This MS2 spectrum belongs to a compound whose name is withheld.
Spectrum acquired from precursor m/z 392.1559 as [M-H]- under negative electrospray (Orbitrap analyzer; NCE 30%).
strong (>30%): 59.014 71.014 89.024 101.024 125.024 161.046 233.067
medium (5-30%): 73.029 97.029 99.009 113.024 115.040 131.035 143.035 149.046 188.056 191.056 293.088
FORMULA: C16H27NO10
CLASS: Organic oxygen compounds > Organooxygen compounds > Carbohydrates and carbohydrate conjugates
SMILES: CC(C)C(C#N)OC1OC(COC2OCC(O)(CO)C2O)C(O)C(O)C1O
